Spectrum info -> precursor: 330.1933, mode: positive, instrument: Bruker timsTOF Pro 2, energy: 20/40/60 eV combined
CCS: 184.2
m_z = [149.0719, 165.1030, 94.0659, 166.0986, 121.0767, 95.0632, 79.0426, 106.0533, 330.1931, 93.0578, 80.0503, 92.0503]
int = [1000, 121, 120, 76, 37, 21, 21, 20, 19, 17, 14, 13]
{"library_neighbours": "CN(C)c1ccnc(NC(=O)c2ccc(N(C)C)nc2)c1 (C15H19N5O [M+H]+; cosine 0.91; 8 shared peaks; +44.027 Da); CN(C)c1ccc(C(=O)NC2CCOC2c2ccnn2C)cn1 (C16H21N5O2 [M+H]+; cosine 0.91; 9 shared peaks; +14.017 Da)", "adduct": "[M+H]+", "candidate_formulas": "C17H23N5O2 (+2.6 ppm), C12H24ClN9 (+5.2 ppm), C12H29FN3O4P (-5.9 ppm), C16H27NO6 (+6.6 ppm); 26 CHNOPSFCl formulas within 10 ppm", "formula": "C17H23N5O2", "smiles": "CN(C)c1ccc(C(=O)NC2CCCOC2c2cnn(C)c2)cn1"}
